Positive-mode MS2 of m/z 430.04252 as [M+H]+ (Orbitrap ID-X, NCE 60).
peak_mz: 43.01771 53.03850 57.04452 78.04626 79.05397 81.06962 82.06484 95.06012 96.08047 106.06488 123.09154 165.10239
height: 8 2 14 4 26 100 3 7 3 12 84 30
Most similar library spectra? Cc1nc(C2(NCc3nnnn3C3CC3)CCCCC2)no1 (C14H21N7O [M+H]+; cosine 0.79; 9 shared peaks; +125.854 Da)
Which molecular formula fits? C16H20BrN3O4S
Fragment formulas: 165.10239 C9H13N2O+; 123.09154 C7H11N2+; 95.06012 C5H7N2+; 81.06962 C6H9+; 79.05397 C6H7+; 78.04626 C6H6+; 57.04452 C2H5N2+
Structure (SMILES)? COc1ccc(S(=O)(=O)NC2(c3noc(C)n3)CCCCC2)cc1Br
